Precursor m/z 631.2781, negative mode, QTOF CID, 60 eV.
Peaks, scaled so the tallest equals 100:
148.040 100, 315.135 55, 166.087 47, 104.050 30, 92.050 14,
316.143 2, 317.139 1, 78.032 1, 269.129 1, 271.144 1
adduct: [2M-H]-
formula: C17H20N2O4
precursor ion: C34H39N4O8-
rdbe: 9
smiles: O=C(O)C(Cc1ccncc1)NC(=O)C12CC1COC21CCC1
